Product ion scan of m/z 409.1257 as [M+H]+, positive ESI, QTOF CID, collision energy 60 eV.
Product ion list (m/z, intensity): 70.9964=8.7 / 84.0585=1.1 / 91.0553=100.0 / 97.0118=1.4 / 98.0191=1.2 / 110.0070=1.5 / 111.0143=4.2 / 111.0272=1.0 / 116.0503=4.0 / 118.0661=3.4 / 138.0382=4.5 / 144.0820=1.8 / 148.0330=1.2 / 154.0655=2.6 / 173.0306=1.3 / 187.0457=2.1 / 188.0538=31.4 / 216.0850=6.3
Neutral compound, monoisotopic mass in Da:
408.1177
What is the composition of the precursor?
C19H25N2O4S2+
What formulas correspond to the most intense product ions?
188.0538 C11H10NS+; 118.0661 C8H8N+; 111.0143 C5H5NS+; 91.0553 C7H7+; 70.9964 C3H3S+
Formula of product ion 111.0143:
C5H5NS+
The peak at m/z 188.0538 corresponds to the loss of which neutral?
C8H15NO4S
Any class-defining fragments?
91.0553 = benzyl/tropylium
So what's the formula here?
C19H24N2O4S2
Sum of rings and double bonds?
9
Annotated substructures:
amide, benzene ring, thiazole
Proposed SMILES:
CC(C(=O)NCC1CCCO1)S(=O)(=O)Cc1csc(Cc2ccccc2)n1
What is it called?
2-[(2-benzyl-1,3-thiazol-4-yl)methanesulfonyl]-N-[(oxolan-2-yl)methyl]propanamide
